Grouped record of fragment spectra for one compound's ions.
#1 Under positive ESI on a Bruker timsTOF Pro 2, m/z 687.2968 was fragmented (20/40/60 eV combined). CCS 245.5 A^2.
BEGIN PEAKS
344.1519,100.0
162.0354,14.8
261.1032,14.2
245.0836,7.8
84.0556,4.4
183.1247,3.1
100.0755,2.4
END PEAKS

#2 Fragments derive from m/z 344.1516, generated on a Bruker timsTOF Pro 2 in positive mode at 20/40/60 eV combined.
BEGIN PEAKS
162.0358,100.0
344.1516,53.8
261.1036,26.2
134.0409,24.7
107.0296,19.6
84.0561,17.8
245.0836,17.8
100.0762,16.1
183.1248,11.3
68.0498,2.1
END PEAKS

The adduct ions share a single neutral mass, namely 343.1448 from 687.2968 as [2M+H]+; 343.1443 from 344.1516 as [M+H]+.
formula	C17H18FN5O2
fragments	from the [M+H]+ precursor, 261.1036 C14H14FN2O2+, 162.0358 C9H5FNO+, 134.0409 C8H5FN+, 100.0762 C5H10NO+, 84.0561 C3H6N3+
smiles	COC1CC(c2nncn2C)N(C(=O)c2cc3c(F)cccc3[nH]2)C1
